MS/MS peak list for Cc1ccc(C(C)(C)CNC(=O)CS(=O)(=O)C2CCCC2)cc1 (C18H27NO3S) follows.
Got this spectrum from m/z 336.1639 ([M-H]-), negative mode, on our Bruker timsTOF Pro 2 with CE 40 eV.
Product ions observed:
[63.964,12%] [78.987,100%] [105.071,2%]
[147.049,8%] [188.109,3%] [204.142,5%]
